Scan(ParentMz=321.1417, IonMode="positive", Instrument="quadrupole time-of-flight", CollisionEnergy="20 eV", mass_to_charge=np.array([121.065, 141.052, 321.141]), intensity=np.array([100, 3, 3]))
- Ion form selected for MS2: [M+H]+
- Which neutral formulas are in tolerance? C19H22ClFO (+0.3 ppm), C9H20ClF3N6O (+1.6 ppm), C17H18F2N2O2 (+2.5 ppm), C7H19F3N8OS (-3.2 ppm); 45 CHNOPSFCl formulas within 10 ppm
- Composition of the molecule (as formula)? C17H18F2N2O2
- Give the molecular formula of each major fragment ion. 141.052 C8H7F2+; 121.065 C8H9O+
- DBE: 9
- Connectivity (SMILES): COc1ccc(CNC(=O)NC(C)c2ccc(F)cc2F)cc1
- What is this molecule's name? 1-[1-(2,4-difluorophenyl)ethyl]-3-[(4-methoxyphenyl)methyl]urea
